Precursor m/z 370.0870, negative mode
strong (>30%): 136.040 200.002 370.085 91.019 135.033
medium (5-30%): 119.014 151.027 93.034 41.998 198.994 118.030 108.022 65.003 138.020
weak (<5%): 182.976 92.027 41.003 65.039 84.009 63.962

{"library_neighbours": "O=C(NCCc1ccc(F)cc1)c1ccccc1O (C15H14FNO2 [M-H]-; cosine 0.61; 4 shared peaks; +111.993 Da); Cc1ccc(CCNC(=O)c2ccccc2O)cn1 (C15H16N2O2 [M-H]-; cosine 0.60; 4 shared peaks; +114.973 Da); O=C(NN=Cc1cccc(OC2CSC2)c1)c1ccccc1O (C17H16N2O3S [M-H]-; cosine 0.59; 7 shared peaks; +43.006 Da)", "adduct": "[M-H]-", "neutral_mass": "371.0940", "candidate_formulas": "C18H17N3O4S (+0.8 ppm), C13H15ClF5N5 (+1.8 ppm), C11H14F5N7S (-2.4 ppm), C10H17Cl2F2N9 (-2.5 ppm), C11H19F6N3S2 (+4.9 ppm); 66 CHNOPSFCl formulas within 5 ppm", "formula": "C18H17N3O4S", "fragments": "200.002 C7H6NO4S-, 198.994 C7H5NO4S-, 136.040 C7H6NO2-, 135.033 C7H5NO2-, 119.014 C7H3O2-, 93.034 C6H5O-, 91.019 C6H3O-, 41.998 CNO-", "smiles": "NC(=O)c1cc(S(=O)(=O)Nc2ccc3cc(C4CC4)[nH]c3c2)ccc1O", "name": "CD73-IN-1", "instrument": "Orbitrap ID-X, MSn scans merged into one pseudo-MS2", "collision_energy": "stepped or merged NCE 20/30/40/60"}
